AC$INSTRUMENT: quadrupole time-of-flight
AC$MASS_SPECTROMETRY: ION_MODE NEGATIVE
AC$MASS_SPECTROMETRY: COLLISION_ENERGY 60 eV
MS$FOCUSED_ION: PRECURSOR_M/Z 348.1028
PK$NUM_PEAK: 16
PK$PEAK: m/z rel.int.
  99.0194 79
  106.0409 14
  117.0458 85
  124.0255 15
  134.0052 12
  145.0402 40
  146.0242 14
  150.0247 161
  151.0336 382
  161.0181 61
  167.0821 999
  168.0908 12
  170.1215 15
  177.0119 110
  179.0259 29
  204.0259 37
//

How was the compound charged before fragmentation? [M-H]-
Which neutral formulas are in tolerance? C16H19N3O4S (+1.3 ppm), C16H17ClFN5O (-1.4 ppm), C13H20FN3O5S (-2.0 ppm), C18H17F2NO4 (-7.1 ppm); 85 CHNOPSFCl formulas within 10 ppm
What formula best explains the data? C16H19N3O4S
What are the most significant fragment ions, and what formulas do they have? 177.0119 C8H5N2OS-; 161.0181 C8H5N2S-; 151.0336 C7H7N2S-
Annotation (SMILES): C(OC1CCCC1)C(=O)Nc1nc(-c2cc(C(N)=O)oc2C)cs1
